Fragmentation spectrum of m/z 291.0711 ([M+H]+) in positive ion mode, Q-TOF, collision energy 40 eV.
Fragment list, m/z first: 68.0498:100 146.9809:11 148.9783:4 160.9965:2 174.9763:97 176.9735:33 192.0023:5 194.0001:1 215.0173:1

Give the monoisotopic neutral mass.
290.0634
Formula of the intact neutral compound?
C12H13ClF2N2O2
Output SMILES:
c1c(F)c(F)cc(C(=O)NC2CNCC2OC)c1Cl
